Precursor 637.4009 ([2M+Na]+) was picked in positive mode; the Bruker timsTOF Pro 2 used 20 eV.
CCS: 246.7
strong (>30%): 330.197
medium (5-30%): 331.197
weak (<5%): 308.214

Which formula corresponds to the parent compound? C17H26FN3O
